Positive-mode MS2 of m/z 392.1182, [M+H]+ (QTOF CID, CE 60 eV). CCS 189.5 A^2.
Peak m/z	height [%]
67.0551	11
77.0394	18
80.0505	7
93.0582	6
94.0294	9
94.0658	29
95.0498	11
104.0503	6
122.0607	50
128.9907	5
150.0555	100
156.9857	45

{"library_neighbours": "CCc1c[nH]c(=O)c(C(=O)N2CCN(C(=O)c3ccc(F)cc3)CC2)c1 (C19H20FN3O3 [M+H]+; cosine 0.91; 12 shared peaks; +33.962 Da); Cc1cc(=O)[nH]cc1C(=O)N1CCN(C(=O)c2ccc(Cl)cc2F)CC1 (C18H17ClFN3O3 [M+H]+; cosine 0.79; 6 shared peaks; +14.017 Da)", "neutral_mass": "391.1099", "formula": "C19H19ClFN3O3", "fragments": "156.9857 C7H3ClFO+, 150.0555 C8H8NO2+, 128.9907 C6H3ClF+", "smiles": "c1(Cl)cccc(F)c1C(=O)N1CCN(C(=O)c2cc(CC)c[nH]c2=O)CC1"}
